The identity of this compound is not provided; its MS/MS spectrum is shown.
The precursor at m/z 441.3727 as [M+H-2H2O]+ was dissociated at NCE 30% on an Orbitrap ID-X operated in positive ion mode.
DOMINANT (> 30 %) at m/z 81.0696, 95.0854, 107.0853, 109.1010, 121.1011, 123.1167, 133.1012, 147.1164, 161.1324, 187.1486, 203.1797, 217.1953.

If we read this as [M+H-2H2O]+, the neutral should be 441.3727 + 35.0139 = 476.3866 Da.
Considering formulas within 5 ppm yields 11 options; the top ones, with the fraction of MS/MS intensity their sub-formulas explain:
C30H52O4 0.0 ppm, 100%
C23H52N6O2S -1.5 ppm, 93%
C23H49FN6O3 +3.2 ppm, 100%
Tie-break: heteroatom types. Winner C30H52O4 (0.0 ppm, RDBE 5); runner-up C23H49FN6O3 needs more element kinds.
Annotated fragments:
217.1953 C16H25+, loss of C14H24O2
203.1797 C15H23+, loss of C15H26O2
123.1167 C9H15+, loss of C21H34O2
109.1010 C8H13+, loss of C22H36O2
95.0854 C7H11+, loss of C23H38O2
Substructures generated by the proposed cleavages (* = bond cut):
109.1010 *C(*)(C)CCC=C(C)C
Our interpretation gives Protopanaxatriol (C30H52O4): C1CC2(C)C(C(O)CC3(C)C2CC(O)C2C(C(C)(O)CCC=C(C)C)CCC23C)C(C)(C)C1O
Structural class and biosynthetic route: Terpenoids > Triterpenoids > Dammarane and Protostane triterpenoids
